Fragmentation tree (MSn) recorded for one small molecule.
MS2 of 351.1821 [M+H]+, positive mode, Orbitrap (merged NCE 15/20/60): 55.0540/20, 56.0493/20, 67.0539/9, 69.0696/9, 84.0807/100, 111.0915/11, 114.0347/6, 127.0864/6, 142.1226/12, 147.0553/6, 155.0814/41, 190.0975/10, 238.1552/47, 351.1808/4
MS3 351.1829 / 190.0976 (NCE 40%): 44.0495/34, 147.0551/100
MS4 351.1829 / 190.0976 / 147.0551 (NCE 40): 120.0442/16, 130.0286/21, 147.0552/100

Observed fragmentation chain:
C17H24FN4O3+, minus C7H12FNO2 gives C10H12N3O+, minus C2H5N gives C8H7N2O+
Neutral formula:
C17H23FN4O3
Resolved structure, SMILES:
O=C1NCCCCC1NC(=O)N1CCC(Oc2ncccc2F)CC1
